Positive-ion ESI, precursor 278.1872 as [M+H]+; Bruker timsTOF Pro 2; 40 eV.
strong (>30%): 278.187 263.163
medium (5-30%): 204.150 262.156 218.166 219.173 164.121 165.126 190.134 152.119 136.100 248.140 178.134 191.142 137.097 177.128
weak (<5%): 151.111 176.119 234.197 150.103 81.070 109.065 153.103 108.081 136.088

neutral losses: CH3 (a methyl radical) to 263.163, C3H6O2 (C3H6O2 (methyl acetate or propionic acid)) to 204.150
formula: C15H23N3O2
groups: carboxylic acid, aniline nitrogen, piperidine, pyrimidine
smiles: CC(C)(C)c1cc(N2CCCCC2CC(=O)O)ncn1
